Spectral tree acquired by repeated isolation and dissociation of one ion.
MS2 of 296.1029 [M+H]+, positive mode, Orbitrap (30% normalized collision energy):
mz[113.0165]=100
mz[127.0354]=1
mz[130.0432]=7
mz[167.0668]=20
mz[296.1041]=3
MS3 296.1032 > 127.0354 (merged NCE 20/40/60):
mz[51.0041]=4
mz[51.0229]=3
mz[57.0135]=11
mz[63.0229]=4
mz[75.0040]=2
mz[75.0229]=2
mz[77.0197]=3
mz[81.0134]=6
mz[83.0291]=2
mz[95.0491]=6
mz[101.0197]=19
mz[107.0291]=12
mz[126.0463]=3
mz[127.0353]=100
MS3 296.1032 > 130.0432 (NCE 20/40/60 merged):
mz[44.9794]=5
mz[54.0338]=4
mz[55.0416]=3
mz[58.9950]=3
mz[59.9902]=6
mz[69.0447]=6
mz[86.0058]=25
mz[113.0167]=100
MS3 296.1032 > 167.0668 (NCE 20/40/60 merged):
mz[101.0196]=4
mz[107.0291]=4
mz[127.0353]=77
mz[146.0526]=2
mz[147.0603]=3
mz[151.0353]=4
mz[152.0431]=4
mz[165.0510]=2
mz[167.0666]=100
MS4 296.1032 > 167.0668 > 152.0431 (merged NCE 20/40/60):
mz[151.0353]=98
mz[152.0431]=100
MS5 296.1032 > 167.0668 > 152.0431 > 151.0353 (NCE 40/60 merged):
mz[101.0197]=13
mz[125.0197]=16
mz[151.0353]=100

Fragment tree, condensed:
C14H16F2N3S+ -(C7H11N3S)-> C7H5F2+
C14H16F2N3S+ -(C10H8F2)-> C4H8N3S+
C14H16F2N3S+ -(C4H7N3S)-> C10H9F2+ -(CH3)-> C9H6F2+ -(H)-> C9H5F2+
1. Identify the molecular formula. C14H15F2N3S
2. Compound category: Tetralins
3. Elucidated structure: NCc1c[nH]c(=S)n1C1CCc2c(F)cc(F)cc2C1
4. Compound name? Nepicastat
